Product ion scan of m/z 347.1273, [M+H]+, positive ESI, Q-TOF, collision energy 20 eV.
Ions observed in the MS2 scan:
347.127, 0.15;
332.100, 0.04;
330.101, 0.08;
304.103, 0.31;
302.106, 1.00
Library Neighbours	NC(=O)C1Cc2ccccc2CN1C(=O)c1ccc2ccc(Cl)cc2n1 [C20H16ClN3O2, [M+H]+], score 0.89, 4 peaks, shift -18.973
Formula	C17H19ClN4O2
Fragments	330.101 C17H17ClN3O2+, 302.106 C16H17ClN3O+
Smiles	CN(C)c1ccnc(C(=O)NC(C)(C(N)=O)c2cccc(Cl)c2)c1
